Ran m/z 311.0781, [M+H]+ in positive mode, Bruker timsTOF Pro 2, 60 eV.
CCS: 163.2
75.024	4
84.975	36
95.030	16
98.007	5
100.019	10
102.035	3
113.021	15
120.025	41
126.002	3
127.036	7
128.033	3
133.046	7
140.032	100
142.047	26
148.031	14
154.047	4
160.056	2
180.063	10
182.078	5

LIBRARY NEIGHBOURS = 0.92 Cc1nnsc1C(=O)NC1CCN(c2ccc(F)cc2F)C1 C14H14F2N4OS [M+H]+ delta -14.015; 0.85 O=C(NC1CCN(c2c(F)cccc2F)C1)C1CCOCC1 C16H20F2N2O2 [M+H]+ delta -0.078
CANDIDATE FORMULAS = C13H12F2N4OS (+2.7 ppm), C15H13ClF2N2O (+7.7 ppm), C13H9F3N4O2 (+9.9 ppm); 64 CHNOPSFCl formulas within 10 ppm
FORMULA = C13H12F2N4OS
SMILES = O=C(NC1CCN(c2c(F)cccc2F)C1)c1csnn1
